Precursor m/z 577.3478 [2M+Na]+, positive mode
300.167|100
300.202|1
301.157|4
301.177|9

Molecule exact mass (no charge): 277.1790. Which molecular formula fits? C15H23N3O2. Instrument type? Bruker timsTOF Pro 2. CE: 20/40/60 eV combined. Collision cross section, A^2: 253.6.
